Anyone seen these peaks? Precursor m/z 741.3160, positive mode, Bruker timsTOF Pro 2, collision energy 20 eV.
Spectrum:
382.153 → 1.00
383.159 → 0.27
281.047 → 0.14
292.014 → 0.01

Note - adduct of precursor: [2M+Na]+. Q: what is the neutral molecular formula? C19H22FN3O3. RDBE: 10.
